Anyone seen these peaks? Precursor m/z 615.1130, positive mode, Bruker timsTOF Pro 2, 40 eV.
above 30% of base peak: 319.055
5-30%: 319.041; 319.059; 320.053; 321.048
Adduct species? [2M+Na]+. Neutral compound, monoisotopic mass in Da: 296.0631. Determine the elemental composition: C13H13FN2O3S.
